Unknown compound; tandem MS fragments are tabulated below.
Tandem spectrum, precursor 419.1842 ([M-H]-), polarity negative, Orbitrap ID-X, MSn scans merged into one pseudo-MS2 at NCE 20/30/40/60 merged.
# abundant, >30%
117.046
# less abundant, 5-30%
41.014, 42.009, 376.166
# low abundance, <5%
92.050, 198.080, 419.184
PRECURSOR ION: C22H23N6O3-
FORMULA: C22H24N6O3
SMILES: COc1ccc(C2C(C(=O)NCc3nnnn3-c3ccccc3)CCC(=O)N2C)cc1
